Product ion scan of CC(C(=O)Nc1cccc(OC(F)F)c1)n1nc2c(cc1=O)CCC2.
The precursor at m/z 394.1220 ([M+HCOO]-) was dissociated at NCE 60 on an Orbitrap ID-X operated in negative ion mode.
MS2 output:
41.9980 <91> [CNO-] / 44.9977 <69> / 110.0605 <70> [C6H8NO-] / 119.0371 <36> [C7H5NO-] / 120.0448 <100> [C7H6NO-] / 121.0526 <45> [C7H7NO-] / 135.0319 <60> [C7H5NO2-] / 136.0397 <46> [C7H6NO2-]
